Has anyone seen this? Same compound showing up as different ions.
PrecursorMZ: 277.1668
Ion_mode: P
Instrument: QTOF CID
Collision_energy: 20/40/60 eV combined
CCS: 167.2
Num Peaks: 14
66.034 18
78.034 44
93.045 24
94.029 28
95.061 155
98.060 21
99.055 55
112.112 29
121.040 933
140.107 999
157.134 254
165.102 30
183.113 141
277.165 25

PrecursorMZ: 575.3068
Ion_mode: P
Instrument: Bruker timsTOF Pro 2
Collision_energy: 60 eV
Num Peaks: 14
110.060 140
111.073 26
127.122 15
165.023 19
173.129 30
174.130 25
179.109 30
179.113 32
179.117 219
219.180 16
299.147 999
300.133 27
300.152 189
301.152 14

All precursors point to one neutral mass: 276.1595 from 277.1668 as [M+H]+, 276.1588 from 575.3068 as [2M+Na]+.
- Elemental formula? C14H20N4O2
- Peak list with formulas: from the [2M+Na]+ precursor, 299.147 C14H20N4NaO2+; 110.060 C6H8NO+
- Top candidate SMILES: O=C(NCCN1CCCCCC1=O)Nc1cccnc1
